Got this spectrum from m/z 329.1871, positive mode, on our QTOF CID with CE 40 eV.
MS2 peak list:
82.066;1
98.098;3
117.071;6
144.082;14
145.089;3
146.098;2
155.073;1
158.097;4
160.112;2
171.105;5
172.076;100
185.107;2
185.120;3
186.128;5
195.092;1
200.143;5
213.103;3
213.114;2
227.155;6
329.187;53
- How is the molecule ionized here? [M+H]+
- Exact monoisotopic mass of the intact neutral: 328.1787
- Ion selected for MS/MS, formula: C19H25N2O3+
- Major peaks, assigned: 227.155 C15H19N2+, 172.076 C11H10NO+, 144.082 C10H10N+
- Give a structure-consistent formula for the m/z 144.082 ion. C10H10N+
- Single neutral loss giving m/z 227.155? C4H6O3
- Best-fit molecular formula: C19H24N2O3
- Equivalents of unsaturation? 9
- Groups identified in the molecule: amide, benzene ring, indole, morpholine
- Report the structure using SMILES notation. CCc1cccc2[nH]c(C(=O)N3CC(C)(C)OC4COCC43)cc12
